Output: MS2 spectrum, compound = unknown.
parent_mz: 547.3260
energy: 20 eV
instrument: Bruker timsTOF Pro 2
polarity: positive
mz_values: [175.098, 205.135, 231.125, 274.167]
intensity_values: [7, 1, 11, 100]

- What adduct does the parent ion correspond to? [2M+H]+
- Elemental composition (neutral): C14H19N5O
- In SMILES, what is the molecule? CC(N)C(C)C(=O)Nc1cccc(Cn2cncn2)c1
